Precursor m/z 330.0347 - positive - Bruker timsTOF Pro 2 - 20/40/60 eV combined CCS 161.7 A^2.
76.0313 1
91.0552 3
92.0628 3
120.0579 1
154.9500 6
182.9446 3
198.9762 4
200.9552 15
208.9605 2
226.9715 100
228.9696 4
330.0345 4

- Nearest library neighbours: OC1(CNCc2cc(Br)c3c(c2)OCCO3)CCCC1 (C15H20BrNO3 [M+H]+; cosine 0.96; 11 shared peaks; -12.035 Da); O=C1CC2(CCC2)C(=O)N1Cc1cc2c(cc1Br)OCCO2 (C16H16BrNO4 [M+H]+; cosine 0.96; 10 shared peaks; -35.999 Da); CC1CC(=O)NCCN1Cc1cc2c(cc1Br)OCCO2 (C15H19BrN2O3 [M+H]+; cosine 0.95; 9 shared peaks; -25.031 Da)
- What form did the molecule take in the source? [M+H]+
- Formula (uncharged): C13H16BrNO4
- What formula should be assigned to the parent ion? C13H17BrNO4+
- Annotate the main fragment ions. 226.9715 C9H8BrO2+, 200.9552 C7H6BrO2+, 198.9762 C8H8BrO+, 182.9446 C7H4BrO+, 154.9500 C6H4Br+
- Which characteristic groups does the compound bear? carboxylic acid; tertiary amine; benzene ring; aryl bromide
- Output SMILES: CN(CCC(=O)O)Cc1cc2c(cc1Br)OCCO2
